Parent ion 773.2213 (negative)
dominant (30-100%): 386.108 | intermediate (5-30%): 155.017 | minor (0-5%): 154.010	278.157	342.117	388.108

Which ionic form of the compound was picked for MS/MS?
[2M-H]-
What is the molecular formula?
C20H21NO5S
Product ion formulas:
155.017 C7H7O2S-
Resolved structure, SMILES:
Cc1ccc(S(=O)(=O)Cc2ccc(C(=O)N3CCCC3C(=O)O)cc2)cc1
Instrument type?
Bruker timsTOF Pro 2
Which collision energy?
20/40/60 eV combined
CCS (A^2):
259.4
